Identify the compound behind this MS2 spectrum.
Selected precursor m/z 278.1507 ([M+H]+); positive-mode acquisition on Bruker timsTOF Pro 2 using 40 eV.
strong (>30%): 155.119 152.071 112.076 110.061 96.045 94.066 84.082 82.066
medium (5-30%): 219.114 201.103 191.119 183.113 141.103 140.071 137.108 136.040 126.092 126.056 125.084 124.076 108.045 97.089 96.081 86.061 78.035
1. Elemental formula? C14H19N3O3
2. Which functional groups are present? amide, pyridine, piperidine
3. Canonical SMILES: CNC(=O)C1CCCN(C(=O)COc2cccnc2)C1
